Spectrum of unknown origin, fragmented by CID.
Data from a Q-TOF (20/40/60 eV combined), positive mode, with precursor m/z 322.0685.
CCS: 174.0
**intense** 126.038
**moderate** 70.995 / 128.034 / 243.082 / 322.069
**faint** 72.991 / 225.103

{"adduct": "[M+H]+", "formula": "C14H15N3O2S2", "smiles": "CCc1nc(CN(c2ccc(C#N)cc2)S(C)(=O)=O)cs1"}
